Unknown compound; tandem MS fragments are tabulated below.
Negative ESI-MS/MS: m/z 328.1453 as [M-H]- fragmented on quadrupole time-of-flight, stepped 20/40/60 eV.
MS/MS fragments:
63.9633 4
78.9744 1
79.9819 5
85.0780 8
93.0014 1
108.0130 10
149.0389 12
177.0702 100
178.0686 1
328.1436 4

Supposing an [M-H]- ion, M works out to 328.1453 + 1.0073 = 329.1526 Da.
Accurate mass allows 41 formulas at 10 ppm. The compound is C13H23N5O3S (+1.3 ppm, 5 rings plus double bonds).
Working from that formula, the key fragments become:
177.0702 C6H13N2O2S-, loss of C7H9N3O
149.0389 C4H9N2O2S-, loss of C9H13N3O
108.0130 C2H6NO2S-, loss of C11H16N4O
85.0780 C4H9N2-, loss of C9H13N3O3S
79.9819 H2NO2S-, loss of C13H20N4O
63.9633 O2S-, loss of C13H22N5O
ID: CCc1nn(C)cc1NC(=O)N1CCN(S(=O)(=O)CC)CC1  FORMULA: C13H23N5O3S
